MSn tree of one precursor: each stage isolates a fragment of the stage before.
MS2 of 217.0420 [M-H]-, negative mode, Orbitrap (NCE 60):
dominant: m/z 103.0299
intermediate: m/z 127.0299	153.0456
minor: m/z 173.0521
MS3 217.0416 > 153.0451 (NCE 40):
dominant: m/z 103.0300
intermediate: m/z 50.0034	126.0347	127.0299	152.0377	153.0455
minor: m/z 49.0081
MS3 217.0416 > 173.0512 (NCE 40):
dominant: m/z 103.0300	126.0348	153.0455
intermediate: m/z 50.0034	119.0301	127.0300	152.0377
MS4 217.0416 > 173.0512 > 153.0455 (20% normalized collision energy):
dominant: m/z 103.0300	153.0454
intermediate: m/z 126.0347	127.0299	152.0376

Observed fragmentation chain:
C11H6FN2O2- -(CHFO2)-> C10H5N2-
C11H6FN2O2- -(CO2)-> C10H6FN2- -(FH)-> C10H5N2-
1. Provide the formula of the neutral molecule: C11H7FN2O2
2. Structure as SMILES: O=C(O)c1ccc(-c2cncnc2)cc1F
